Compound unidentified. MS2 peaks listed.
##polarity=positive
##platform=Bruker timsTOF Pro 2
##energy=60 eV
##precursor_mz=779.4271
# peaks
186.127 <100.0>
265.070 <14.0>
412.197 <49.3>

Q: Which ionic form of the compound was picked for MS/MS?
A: [2M+H]+
Q: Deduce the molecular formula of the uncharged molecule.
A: C24H27N3O2
Q: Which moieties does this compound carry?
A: amide, benzene ring
Q: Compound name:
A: N-[2,6-bis(propan-2-yl)phenyl]-6-methyl-4-oxo-1-phenyl-1,4-dihydropyridazine-3-carboxamide
Q: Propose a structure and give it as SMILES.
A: Cc1cc(=O)c(C(=O)Nc2c(C(C)C)cccc2C(C)C)nn1-c1ccccc1
